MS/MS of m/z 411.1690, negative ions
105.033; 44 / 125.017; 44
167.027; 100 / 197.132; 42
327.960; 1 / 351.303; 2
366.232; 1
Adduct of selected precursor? [M+HCOO]-. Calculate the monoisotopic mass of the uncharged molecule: 366.1710. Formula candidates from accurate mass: C19H27ClN2O3 (-0.6 ppm), C20H22F4N2 (-3.0 ppm), C17H24ClFN6 (-7.4 ppm); 62 CHNOPSFCl formulas within 10 ppm. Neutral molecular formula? C19H27ClN2O3. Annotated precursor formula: C20H28ClN2O5-. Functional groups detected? urea, benzene ring, morpholine, aryl chloride. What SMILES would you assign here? CC1C(c2cccc(Cl)c2)OCCN1C(=O)NCCC1CCCOC1. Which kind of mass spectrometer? Bruker timsTOF Pro 2. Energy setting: 40 eV. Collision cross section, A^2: 197.8.
